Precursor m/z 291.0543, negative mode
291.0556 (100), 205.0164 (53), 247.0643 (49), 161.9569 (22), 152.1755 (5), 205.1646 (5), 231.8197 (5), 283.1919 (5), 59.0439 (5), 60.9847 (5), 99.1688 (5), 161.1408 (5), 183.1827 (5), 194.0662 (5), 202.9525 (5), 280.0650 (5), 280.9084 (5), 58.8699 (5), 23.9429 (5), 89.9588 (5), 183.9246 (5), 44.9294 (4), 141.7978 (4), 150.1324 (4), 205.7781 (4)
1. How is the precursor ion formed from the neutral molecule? [M-H]-
2. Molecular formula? C14H13ClN2O3
3. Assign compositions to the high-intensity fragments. 247.0643 C13H12ClN2O-, 205.0164 C10H6ClN2O-
4. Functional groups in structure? carboxylic acid; amide; benzene ring; pyridine; aryl chloride
5. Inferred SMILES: CC(CNC(=O)c1ccc2ccc(Cl)cc2n1)C(=O)O
6. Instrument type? Bruker timsTOF Pro 2
7. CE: 20/40/60 eV combined
8. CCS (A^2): 182.3
